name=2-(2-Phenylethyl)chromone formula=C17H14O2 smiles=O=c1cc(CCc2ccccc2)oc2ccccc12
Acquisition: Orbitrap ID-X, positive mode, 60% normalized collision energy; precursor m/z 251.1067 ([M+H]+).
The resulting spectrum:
65.0383; 3.1
91.0539; 100.0 <C7H7+>
121.0282; 14.2
160.0519; 21.1 <C10H8O2+>
